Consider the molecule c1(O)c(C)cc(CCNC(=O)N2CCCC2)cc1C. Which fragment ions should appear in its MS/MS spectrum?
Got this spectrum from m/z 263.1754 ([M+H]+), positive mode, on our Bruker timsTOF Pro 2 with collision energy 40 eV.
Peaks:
149.0969 100 C10H13O+
98.0607 75 C5H8NO+
105.0706 40 C8H9+
121.1017 28 C9H13+
91.0549 25 C7H7+
131.0867 22 C10H11+
72.0817 14 C4H10N+
116.0630 13 C9H8+
93.0706 12 C7H9+
134.0739 10 C9H10O+
77.0397 8 C6H5+
115.0548 7 C9H7+
79.0551 7 C6H7+
129.0705 7 C10H9+
119.0866 6 C9H11+
121.0658 6 C8H9O+
147.0810 4 C10H11O+
103.0550 4 C8H7+
115.0875 2 C5H11N2O+
70.0654 2 C4H8N+
